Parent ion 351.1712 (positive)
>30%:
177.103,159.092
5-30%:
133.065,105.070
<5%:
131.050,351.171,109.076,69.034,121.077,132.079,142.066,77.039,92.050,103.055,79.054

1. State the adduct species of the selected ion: [M+H]+
2. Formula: C21H22N2O3
3. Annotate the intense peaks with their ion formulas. 177.103 C10H13N2O+, 159.092 C10H11N2+, 133.065 C9H9O+, 131.050 C9H7O+, 105.070 C8H9+
4. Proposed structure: O=C(CC1CCOc2ccccc21)Nc1ccccc1N1CCCC1=O
5. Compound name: 2-(3,4-dihydro-2H-1-benzopyran-4-yl)-N-[2-(2-oxopyrrolidin-1-yl)phenyl]acetamide
6. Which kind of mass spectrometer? Bruker timsTOF Pro 2
7. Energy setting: stepped 20/40/60 eV
8. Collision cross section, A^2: 176.2
